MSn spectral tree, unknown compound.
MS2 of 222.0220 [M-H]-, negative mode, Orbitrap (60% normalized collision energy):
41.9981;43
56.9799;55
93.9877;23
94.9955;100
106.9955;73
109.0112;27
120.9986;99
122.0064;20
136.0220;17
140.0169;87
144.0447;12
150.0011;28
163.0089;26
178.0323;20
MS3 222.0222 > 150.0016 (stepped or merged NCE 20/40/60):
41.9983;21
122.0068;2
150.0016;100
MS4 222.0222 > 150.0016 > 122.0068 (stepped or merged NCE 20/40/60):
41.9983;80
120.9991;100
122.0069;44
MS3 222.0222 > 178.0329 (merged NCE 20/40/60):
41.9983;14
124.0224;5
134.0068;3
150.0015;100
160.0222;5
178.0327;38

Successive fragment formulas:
C10H8NO3S- -(C3H4O2)-> C7H4NOS- -(CO)-> C6H4NS-
C10H8NO3S- -(CO2)-> C9H8NOS-
- Which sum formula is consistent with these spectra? C10H9NO3S
- Translate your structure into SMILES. O=C1CCSc2ccc(C(=O)O)cc2N1
